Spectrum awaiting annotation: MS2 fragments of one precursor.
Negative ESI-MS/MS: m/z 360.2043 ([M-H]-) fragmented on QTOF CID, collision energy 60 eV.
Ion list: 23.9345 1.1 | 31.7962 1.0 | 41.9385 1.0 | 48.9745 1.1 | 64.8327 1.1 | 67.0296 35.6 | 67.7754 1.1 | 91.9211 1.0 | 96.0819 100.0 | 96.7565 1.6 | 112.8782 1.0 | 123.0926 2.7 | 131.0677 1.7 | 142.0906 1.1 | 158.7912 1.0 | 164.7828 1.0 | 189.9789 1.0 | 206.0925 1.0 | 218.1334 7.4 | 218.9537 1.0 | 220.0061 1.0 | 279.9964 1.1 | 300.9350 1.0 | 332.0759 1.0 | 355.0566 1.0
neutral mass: 361.2114
formula: C18H27N5O3
rdbe: 8
smiles: CC(C)Cn1nccc1C(=O)NC1(c2nc(C(C)C)no2)CCOCC1
